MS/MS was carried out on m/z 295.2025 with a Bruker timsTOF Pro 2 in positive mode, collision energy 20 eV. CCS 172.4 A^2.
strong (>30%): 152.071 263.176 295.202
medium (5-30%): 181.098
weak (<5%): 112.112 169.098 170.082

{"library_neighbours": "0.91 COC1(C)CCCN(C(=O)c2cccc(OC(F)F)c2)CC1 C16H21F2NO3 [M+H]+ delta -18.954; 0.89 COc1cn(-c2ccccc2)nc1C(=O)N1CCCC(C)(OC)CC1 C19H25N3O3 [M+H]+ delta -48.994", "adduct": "[M+H]+", "neutral_mass": "294.1943", "formula": "C16H26N2O3", "smiles": "COC1CCN(C(=O)c2nc(C(C)C)oc2C)CC1(C)C", "name": "4-methoxy-3,3-dimethyl-1-[5-methyl-2-(propan-2-yl)-1,3-oxazole-4-carbonyl]piperidine"}
